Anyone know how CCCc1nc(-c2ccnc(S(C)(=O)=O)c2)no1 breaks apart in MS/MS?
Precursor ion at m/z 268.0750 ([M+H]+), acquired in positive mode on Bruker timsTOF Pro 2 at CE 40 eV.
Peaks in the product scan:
[107.0489, 9]  [108.0326, 18]  [119.0245, 20]  [120.0322, 5]  [121.0406, 5]  [135.0437, 28]  [137.0353, 100]  [188.0826, 38]  [199.0181, 13]  [206.0929, 19]
Collision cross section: 163.1
